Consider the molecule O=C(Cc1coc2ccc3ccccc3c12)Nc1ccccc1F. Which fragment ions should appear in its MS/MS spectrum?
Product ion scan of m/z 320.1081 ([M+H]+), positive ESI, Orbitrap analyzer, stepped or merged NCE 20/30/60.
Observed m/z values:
big peaks (above 30% of base peak): [112.0554 [C6H7FN+], 153.0695 [C12H9+], 181.0646 [C13H9O+]]
mid-size peaks (5-30%): [110.0397 [C6H5FN+], 152.0617 [C12H8+], 155.0851 [C12H11+], 165.0697 [C13H9+], 183.0800 [C13H11O+], 209.0595 [C14H9O2+], 320.1086 [C20H15FNO2+]]
